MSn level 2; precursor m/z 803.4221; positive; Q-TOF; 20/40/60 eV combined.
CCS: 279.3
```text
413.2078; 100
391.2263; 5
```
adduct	[2M+Na]+
neutral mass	390.2168
formula	C22H26N6O
